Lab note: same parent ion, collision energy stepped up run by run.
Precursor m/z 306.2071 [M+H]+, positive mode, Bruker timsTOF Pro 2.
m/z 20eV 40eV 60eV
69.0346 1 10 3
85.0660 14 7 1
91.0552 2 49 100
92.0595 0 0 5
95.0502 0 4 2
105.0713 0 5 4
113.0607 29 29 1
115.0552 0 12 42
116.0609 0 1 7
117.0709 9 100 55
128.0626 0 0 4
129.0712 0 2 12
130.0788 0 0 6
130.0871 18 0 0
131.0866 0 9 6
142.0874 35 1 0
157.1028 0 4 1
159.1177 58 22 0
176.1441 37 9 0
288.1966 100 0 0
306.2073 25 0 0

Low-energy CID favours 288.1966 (C18H26NO2+), whereas high-energy CID favours 91.0552 (C7H7+).
From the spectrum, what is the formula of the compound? C18H27NO3
Structure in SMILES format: OC(C)C(C)(CNC(=O)C1CCOC1C)Cc1ccccc1
